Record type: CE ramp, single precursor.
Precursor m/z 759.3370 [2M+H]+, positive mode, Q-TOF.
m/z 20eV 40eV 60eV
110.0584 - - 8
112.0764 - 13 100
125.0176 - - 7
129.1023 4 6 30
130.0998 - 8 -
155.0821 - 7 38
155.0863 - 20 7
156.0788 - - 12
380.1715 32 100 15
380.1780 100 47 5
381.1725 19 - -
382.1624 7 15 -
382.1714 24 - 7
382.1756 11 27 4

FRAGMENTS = 155.0863 C12H11+; 155.0821 C7H11N2O2+; 129.1023 C6H13N2O+; 112.0764 C6H10NO+
FORMULA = C19H26ClN3O3
SMILES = NC(=O)C1CCN(C(=O)NCC2(c3cccc(Cl)c3)CCOCC2)CC1
NAME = N1-{[4-(3-chlorophenyl)oxan-4-yl]methyl}piperidine-1,4-dicarboxamide
